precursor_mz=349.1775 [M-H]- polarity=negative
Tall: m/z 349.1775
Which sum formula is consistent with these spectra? C19H22N6O. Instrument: Orbitrap ID-X. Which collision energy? merged NCE 20/30/60.
